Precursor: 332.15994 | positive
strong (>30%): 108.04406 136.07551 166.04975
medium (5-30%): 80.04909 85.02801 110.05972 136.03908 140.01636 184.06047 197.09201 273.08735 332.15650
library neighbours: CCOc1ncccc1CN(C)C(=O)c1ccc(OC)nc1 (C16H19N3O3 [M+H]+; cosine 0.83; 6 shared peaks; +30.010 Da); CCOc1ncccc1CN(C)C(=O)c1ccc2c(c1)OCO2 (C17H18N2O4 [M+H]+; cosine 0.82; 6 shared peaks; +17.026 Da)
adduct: [M+H]+
candidate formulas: C17H21N3O4 (-1.6 ppm), C9H23ClFN7O3 (-2.5 ppm), C11H26ClN3O6 (+5.0 ppm); 21 CHNOPSFCl formulas within 5 ppm
formula: C17H21N3O4
precursor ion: C17H22N3O4+
rdbe: 9
smiles: CCOc1ncccc1CN(C)C(=O)c1ccc(OC)nc1OC
instrument: Orbitrap ID-X
collision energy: stepped or merged NCE 20/30/60
